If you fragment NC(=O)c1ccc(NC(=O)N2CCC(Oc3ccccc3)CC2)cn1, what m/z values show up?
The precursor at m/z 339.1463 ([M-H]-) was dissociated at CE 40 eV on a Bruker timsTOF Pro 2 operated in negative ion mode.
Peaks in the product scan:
m/z (Th)	Abundance	assignment
93.035	100	C6H5O-
119.025	4	C6H3N2O-
136.051	16	C6H6N3O-
162.031	2	C7H4N3O2-
245.105	7	C12H13N4O2-
Ion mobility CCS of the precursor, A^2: 191.4
